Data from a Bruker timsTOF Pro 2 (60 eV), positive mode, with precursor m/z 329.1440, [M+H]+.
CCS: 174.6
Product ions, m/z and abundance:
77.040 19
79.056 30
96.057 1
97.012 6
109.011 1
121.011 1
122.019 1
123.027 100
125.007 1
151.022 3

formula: C17H20N4OS
smiles: O=C(c1sccc1C1CC1)N1CCC(Nc2cccnn2)CC1
